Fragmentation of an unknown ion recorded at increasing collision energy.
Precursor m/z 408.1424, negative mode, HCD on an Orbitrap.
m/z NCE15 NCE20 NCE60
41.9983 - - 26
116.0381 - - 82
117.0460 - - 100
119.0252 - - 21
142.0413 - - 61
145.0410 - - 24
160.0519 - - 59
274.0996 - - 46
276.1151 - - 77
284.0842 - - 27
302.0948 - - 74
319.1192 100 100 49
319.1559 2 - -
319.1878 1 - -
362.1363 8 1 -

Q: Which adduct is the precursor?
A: [M+HCOO]-
Q: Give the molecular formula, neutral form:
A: C18H17N7O2
Q: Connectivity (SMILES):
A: NC(=O)C1Cc2ccccc2CN1C(=O)c1cccc(-n2nnnc2N)c1
